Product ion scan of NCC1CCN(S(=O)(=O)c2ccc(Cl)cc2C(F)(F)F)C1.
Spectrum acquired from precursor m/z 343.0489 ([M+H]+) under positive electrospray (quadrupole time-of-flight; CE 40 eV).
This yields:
ms2 <- data.frame(mzs = c(70.066, 82.066, 83.073, 151.990, 169.010, 175.984, 178.988, 199.958, 204.953, 242.950, 251.970, 271.975, 326.023),
  intensities = c(22, 168, 129, 25, 92, 297, 1000, 98, 21, 613, 418, 46, 107))
CCS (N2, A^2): 170.1
